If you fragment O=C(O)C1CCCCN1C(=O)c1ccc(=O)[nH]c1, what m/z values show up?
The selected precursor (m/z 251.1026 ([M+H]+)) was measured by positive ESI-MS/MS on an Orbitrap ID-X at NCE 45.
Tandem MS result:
56.049 (4), 70.028 (4), 82.065 (10), 84.080 (74), 94.028 (6), 106.029 (5), 112.039 (5), 122.023 (100), 124.039 (39), 128.070 (11), 130.086 (16), 134.060 (3), 134.096 (9), 140.034 (30), 162.091 (19), 190.086 (4)
